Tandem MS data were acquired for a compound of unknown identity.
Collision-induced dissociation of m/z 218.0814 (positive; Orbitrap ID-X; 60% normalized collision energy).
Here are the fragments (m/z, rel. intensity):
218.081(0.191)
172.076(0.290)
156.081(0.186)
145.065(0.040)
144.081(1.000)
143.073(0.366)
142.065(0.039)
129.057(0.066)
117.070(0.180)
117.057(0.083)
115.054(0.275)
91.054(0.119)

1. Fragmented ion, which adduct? [M+H]+
2. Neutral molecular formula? C12H11NO3
3. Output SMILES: Cc1cc(C)c2[nH]cc(C(=O)O)c(=O)c2c1
4. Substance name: 6,8-Dimethyl-4-hydroxyquinoline-3-carboxylic acid
